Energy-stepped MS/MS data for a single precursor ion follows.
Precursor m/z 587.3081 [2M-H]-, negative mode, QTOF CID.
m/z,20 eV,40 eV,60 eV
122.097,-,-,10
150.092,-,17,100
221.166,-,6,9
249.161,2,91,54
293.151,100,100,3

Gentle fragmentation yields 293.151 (C15H21N2O4-) as the main ion, while stronger fragmentation makes 150.092 (C9H12NO-) the main ion.
Formula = C15H22N2O4
Smiles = CC(C)Cc1cc(C(=O)NC(C(=O)O)C(C)C)cc(O)n1
